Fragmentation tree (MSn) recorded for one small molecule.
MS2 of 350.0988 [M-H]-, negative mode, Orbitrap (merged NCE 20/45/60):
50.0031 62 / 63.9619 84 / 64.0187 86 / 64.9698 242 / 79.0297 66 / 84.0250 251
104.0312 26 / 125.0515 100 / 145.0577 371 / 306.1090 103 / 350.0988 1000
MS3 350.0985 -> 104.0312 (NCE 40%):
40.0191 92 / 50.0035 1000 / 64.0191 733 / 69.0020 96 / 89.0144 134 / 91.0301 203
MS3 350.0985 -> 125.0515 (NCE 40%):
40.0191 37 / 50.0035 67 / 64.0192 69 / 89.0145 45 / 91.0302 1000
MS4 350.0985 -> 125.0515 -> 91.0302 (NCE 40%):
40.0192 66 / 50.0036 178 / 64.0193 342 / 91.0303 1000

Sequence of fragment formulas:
C13H18F2N3O4S- -(C7H12FNO4S)-> C6H6FN2- -(CH3F)-> C5H3N2-
Question: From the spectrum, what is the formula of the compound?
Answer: C13H19F2N3O4S
Question: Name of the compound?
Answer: 2-(1-{[4-(difluoromethyl)-1,3-dimethyl-1H-pyrazol-5-yl]sulfonyl}piperidin-3-yl)acetic acid
Question: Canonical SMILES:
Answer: O=S(=O)(c1c(C(F)F)c(C)nn1C)N1CCCC(CC(=O)O)C1
